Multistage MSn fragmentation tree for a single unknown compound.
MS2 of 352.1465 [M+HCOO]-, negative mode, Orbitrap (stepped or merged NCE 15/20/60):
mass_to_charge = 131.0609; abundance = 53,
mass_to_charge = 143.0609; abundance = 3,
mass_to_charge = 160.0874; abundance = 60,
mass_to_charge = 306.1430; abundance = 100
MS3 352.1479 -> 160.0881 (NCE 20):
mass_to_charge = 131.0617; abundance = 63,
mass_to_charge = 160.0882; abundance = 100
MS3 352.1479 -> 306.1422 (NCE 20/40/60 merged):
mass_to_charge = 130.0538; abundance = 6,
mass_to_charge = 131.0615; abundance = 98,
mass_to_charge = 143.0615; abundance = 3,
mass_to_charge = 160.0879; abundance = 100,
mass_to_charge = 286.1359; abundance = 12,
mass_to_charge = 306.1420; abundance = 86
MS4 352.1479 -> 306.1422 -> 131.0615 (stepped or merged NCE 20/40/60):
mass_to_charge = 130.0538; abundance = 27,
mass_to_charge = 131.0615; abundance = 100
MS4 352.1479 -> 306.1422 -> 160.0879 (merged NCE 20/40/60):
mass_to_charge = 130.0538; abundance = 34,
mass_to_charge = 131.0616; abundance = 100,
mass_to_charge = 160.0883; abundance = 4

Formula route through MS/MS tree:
C17H20F2N3O3- -(C8H10F2O3)-> C9H10N3-
C17H20F2N3O3- -(CH2O2)-> C16H18F2N3O- -(C8H11F2NO)-> C8H7N2-
C17H20F2N3O3- -(CH2O2)-> C16H18F2N3O- -(C7H8F2O)-> C9H10N3-
{"formula": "C16H19F2N3O", "smiles": "O=C(NCCc1nc2ccccc2[nH]1)C1CCCC(F)(F)C1"}
